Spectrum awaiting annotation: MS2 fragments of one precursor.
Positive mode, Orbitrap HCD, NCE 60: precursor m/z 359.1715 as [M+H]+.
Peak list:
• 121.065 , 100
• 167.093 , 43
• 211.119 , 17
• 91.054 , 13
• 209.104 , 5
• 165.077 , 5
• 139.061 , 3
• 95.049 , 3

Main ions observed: 211.119 C9H15N4O2+; 209.104 C9H13N4O2+; 167.093 C7H11N4O+; 121.065 C8H9O+; 91.054 C7H7+
Which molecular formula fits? C18H22N4O4
Unsaturation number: 10
Please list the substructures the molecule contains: amide; methoxy; aniline nitrogen; benzene ring; morpholine
Can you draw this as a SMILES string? COc1cccc(CC(=O)Nc2cnn(C)c(=O)c2N2CCOCC2)c1
